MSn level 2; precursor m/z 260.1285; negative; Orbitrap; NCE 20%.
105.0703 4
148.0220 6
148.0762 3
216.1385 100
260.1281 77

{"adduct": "[M-H]-", "candidate_formulas": "C10H20ClN5O (+0.5 ppm), C9H20N5O2P (+1.2 ppm), C15H19NO3 (-2.7 ppm), C8H16FN7O2 (+3.2 ppm); 6 CHNOPSFCl formulas within 5 ppm", "formula": "C15H19NO3", "precursor_ion": "C15H18NO3-", "neutral_losses": "CO2 (carbon dioxide) to 216.1385", "smiles": "Cc1cccc(C)c1C(=O)N1CCCC(C(=O)O)C1"}
